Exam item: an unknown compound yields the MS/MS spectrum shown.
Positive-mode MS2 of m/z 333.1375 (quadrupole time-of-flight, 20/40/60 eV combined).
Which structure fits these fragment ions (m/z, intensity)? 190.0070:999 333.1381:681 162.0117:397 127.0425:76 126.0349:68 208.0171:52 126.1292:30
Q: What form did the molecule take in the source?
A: [M+H]+
Q: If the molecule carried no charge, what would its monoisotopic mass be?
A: 332.1292
Q: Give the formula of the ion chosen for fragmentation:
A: C18H22ClN2O2+
Q: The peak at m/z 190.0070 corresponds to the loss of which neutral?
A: C8H17NO
Q: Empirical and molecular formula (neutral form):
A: C18H21ClN2O2
Q: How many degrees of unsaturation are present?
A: 9
Q: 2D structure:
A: CC(C)C1(CO)CCN(C(=O)c2ccc(Cl)c3cccnc23)C1
